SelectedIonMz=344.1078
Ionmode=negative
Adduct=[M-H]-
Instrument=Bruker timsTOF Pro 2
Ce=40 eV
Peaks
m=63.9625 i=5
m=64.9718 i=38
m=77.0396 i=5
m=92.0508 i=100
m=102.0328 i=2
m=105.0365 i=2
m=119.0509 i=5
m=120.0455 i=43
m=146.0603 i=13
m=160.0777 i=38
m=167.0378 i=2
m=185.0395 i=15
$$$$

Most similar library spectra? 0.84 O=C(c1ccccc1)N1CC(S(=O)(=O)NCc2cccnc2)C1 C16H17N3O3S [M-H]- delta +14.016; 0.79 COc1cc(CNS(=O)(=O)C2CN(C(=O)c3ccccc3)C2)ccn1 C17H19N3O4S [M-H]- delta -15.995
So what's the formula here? C17H19N3O3S
Fragment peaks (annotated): 160.0777 C10H10NO-, 146.0603 C9H8NO-, 120.0455 C7H6NO-, 92.0508 C6H6N-, 64.9718 HO2S-
What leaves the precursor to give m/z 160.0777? C7H8N2O2S
Suggested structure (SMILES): Cc1ccc(CNS(=O)(=O)C2CN(C(=O)c3ccccc3)C2)cn1
